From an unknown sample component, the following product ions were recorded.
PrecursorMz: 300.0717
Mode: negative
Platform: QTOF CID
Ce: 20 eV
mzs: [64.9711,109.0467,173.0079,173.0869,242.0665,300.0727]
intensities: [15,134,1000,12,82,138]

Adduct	[M-H]-
Formula	C13H16FNO4S
Groups	carboxylic acid, sulfonamide, benzene ring, aryl fluoride
Smiles	Cc1ccc(F)cc1S(=O)(=O)N(CC(=O)O)CC1CC1
